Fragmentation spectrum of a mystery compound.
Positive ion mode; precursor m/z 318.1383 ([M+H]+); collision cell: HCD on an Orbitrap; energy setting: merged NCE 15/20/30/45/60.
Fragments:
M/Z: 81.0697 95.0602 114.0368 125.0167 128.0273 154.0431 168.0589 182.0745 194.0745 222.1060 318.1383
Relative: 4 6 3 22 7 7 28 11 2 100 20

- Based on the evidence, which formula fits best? C15H19N5OS
- Structure, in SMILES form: c1cnc(OCC2CCCN(c3nnc(C4CC4)s3)C2)nc1
